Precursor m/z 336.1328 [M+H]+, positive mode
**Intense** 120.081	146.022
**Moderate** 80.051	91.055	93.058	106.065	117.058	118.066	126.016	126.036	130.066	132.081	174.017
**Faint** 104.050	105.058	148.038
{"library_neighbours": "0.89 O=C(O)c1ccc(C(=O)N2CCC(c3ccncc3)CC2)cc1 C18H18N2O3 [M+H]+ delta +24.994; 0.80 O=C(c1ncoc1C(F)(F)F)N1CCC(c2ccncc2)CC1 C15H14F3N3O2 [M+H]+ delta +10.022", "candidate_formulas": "C14H26ClN3S2 (-0.4 ppm), C13H18N7O2P (-1.3 ppm), C16H21ClF3NO (-2.5 ppm), C17H16F3N3O (+2.9 ppm), C9H18FN9O2S (-9.8 ppm); 58 CHNOPSFCl formulas within 10 ppm", "formula": "C17H16F3N3O", "precursor_ion": "C17H17F3N3O+", "groups": "amide, pyridine, piperidine, trifluoromethyl", "smiles": "O=C(c1cnccc1C(F)(F)F)N1CCC(c2ccncc2)CC1", "instrument": "Bruker timsTOF Pro 2", "collision_energy": "60 eV", "ccs": "181.7"}
